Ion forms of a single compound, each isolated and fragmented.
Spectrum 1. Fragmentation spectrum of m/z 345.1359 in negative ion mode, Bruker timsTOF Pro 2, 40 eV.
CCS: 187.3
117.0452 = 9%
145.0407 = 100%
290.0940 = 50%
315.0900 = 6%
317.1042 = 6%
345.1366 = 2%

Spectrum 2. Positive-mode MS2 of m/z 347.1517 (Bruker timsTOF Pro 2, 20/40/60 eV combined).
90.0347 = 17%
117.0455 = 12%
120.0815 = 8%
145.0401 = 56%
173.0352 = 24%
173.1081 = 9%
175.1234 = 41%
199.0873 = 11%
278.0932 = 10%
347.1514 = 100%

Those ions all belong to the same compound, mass 346.1432 from 345.1359 as [M-H]-, 346.1444 from 347.1517 as [M+H]+.
{"formula": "C20H18N4O2", "fragments": "from the [M-H]- precursor, 317.1042 C18H13N4O2-, 315.0900 C18H11N4O2-, 290.0940 C17H12N3O2-, 145.0407 C8H5N2O-, 117.0452 C7H5N2-", "name": "N-(2-cyclopropyl-2,3-dihydro-1H-isoindol-4-yl)-4-oxo-1,4-dihydrocinnoline-3-carboxamide", "smiles": "O=C(Nc1cccc2c1CN(C1CC1)C2)c1n[nH]c2ccccc2c1=O"}
